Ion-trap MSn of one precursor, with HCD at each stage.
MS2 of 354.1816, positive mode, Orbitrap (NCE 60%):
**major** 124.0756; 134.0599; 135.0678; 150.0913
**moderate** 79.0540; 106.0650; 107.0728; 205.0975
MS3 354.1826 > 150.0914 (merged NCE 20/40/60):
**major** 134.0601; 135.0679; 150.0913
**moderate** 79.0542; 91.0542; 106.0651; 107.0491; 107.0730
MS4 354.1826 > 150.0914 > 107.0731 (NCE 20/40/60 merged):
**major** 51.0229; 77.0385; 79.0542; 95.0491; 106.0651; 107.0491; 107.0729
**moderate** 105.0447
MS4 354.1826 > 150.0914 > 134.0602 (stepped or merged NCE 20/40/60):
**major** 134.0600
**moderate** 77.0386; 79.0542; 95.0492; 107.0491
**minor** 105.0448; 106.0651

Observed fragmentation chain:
C20H24N3O3+ -(C11H12N2O2)-> C9H12NO+ -(C2H3O)-> C7H9N+
C20H24N3O3+ -(C11H12N2O2)-> C9H12NO+ -(CH4)-> C8H8NO+
ADDUCT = [M+H]+
FORMULA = C20H23N3O3
SMILES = C(NC(=O)C1CC(=O)N(c2cc(C)ccc2OC)C1)c1cccc(C)n1
